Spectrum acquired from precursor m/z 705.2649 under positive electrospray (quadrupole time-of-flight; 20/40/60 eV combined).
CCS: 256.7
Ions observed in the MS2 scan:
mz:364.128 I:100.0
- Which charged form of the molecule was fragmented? [2M+Na]+
- Neutral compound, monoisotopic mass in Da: 341.1376
- Empirical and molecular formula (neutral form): C18H19N3O4
- What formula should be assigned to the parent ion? C36H38N6NaO8+
- Identify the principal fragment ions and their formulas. 364.128 C18H19N3NaO4+
